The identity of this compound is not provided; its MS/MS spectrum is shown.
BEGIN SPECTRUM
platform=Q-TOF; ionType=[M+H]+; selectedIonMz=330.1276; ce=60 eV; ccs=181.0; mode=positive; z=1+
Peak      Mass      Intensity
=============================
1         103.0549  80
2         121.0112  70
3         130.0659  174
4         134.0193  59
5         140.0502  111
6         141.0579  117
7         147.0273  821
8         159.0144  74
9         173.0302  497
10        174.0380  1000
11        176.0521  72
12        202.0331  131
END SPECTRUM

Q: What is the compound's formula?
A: C17H19N3O2S
Q: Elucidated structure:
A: n1c(-c2ccsc2)ccc(C(=O)N2CCC(C(N)=O)CC2)c1C
